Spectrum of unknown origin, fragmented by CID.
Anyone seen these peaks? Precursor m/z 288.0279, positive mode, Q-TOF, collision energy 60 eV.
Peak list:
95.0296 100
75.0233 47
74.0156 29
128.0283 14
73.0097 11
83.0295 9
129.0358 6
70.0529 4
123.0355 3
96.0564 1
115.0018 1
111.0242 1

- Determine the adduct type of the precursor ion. [M+H]+
- Which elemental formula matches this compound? C10H10FN3O2S2
- What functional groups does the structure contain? aniline nitrogen; sulfonamide; benzene ring; aryl fluoride
- Please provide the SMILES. C(C)c1nnc(NS(=O)(=O)c2ccccc2F)s1
